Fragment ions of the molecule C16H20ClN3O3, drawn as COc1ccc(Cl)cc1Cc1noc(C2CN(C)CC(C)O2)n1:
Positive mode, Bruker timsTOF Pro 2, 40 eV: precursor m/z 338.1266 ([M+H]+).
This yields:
Mz = np.array([155.026, 153.022, 127.031, 125.016, 114.092, 99.000, 91.055, 89.039, 86.097])
int = np.array([43, 4, 16, 100, 15, 3, 11, 5, 15])
CCS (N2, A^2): 189.2
